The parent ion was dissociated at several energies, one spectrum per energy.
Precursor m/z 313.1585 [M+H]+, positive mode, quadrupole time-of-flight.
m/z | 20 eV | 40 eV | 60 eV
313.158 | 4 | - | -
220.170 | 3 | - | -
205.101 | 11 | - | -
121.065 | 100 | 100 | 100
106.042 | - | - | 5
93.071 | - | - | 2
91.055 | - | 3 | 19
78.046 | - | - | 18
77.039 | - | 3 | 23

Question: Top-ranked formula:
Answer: C15H24N2O3S
Question: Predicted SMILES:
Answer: COc1ccc(CN(C)S(=O)(=O)N2CCCC(C)C2)cc1
Question: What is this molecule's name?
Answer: N-[(4-methoxyphenyl)methyl]-N,3-dimethylpiperidine-1-sulfonamide
